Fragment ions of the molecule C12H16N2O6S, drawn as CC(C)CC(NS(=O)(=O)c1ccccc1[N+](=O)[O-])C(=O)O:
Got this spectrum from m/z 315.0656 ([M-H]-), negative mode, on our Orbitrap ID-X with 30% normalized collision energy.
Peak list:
over 30%: [240.068 [C11H14NO3S-], 200.996 [C6H5N2O4S-], 156.995 [C6H5O3S-], 138.019, 137.035, 122.024 [C6H4NO2-], 92.026 [C6H4O-], 45.993 [NO2-]]
